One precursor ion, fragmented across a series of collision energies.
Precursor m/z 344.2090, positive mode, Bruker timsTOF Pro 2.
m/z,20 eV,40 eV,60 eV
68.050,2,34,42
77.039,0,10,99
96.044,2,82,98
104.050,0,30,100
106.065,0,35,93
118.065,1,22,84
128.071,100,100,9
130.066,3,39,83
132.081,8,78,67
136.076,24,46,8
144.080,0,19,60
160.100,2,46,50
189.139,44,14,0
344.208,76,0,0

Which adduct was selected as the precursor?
[M+H]+
Which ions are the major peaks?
189.139 C12H17N2+, 160.100 C10H12N2+, 144.080 C10H10N+, 132.081 C9H10N+, 130.066 C9H8N+, 118.065 C8H8N+, 106.065 C7H8N+, 104.050 C7H6N+
Anyone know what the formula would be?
C18H25N5O2
Q: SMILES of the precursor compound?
CCC1CN(c2ccccc2)CCN1C(=O)c1cn(CCOC)nn1
Q: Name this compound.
2-ethyl-1-[1-(2-methoxyethyl)-1H-1,2,3-triazole-4-carbonyl]-4-phenylpiperazine
